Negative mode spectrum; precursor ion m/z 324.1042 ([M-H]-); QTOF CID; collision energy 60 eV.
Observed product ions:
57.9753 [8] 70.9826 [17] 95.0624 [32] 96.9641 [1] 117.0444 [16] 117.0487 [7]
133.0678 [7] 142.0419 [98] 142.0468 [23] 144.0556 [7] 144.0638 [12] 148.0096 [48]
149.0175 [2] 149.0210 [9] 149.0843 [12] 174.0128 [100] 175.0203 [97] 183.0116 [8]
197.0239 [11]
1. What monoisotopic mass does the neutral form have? 325.1110
2. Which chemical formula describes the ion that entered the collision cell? C15H14N7S-
3. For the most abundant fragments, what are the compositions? 95.0624 C5H7N2-
4. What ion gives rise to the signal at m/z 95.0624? C5H7N2-
5. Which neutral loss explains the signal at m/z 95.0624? C10H7N5S
6. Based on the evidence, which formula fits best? C15H15N7S
7. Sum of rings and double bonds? 12
8. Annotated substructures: aniline nitrogen; pyridine; imidazole; pyrazole
9. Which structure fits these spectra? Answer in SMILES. Cc1nn(C)cc1CNc1nn2cc(-c3cccnc3)nc2s1
10. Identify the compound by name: N-[(1,3-dimethyl-1H-pyrazol-4-yl)methyl]-6-(pyridin-3-yl)imidazo[2,1-b][1,3,4]thiadiazol-2-amine
